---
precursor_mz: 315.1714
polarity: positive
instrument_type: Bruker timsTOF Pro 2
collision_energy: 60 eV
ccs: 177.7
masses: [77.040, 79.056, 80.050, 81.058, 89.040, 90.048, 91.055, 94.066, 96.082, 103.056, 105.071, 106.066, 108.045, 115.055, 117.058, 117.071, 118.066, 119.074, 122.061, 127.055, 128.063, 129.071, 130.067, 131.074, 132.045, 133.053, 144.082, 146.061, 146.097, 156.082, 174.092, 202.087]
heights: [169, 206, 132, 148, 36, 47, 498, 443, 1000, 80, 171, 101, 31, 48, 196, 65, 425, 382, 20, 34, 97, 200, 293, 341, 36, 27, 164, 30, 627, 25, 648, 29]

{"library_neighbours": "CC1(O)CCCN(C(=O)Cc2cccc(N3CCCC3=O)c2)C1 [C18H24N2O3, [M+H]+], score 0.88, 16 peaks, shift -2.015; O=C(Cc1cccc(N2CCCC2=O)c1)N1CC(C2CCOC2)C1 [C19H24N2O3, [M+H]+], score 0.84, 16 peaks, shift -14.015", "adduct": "[M+H]+", "formula": "C18H22N2O3", "precursor_ion": "C18H23N2O3+", "fragments": "174.092 C11H12NO+; 146.097 C10H12N+; 131.074 C9H9N+; 119.074 C8H9N+; 118.066 C8H8N+; 96.082 C6H10N+; 94.066 C6H8N+; 91.055 C7H7+", "groups": "amide; lactam; alcohol; benzene ring; pyrrolidine", "smiles": "O=C(Cc1cccc(N2CCCC2=O)c1)N1CC(O)C2(CC2)C1"}
